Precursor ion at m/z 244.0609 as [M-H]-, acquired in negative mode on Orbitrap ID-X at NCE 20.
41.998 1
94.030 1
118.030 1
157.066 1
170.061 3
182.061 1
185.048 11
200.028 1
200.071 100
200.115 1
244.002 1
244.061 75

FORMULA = C13H11NO4
FRAGMENTS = 200.071 C12H10NO2-, 185.048 C11H7NO2-
NEUTRAL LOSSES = CO2 (carbon dioxide) to 200.071
SMILES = COc1ccccc1-c1ccc(C(=O)O)c(=O)[nH]1
